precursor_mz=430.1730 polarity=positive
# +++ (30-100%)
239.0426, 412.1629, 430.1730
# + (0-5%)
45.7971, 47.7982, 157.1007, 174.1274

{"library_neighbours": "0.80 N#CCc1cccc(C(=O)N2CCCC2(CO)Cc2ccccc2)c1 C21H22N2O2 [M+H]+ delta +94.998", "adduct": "[M+H]+", "formula": "C23H22F3N3O2", "fragments": "412.1629 C23H21F3N3O+, 239.0426 C11H6F3N2O+, 157.1007 C12H13+", "neutral_losses": "H2O (water) to 412.1629", "smiles": "c1ccccc1C(O)C1CCN(C(=O)c2ccc(-n3ccc(C(F)(F)F)n3)cc2)CC1", "instrument": "Orbitrap ID-X", "collision_energy": "NCE 15"}
